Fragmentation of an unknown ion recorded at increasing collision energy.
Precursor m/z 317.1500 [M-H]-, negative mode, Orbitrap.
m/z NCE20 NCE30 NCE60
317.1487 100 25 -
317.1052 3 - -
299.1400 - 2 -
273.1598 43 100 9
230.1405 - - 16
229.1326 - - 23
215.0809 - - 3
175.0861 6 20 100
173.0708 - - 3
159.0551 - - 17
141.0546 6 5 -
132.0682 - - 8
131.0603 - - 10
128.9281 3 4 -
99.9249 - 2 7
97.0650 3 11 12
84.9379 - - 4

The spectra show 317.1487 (C17H21N2O4-) as the strongest signal at low energy, with 175.0861 (C10H11N2O-) taking its place at high energy.
Which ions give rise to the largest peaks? 273.1598 C16H21N2O2-; 175.0861 C10H11N2O-; 159.0551 C9H7N2O-; 97.0650 C6H9O-
What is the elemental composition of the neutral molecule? C17H22N2O4
What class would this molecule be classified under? Indoles and derivatives
Elucidated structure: c1(NC(=O)CC(C)(C)CC(=O)O)ccc2c(c1)CCN2C(C)=O
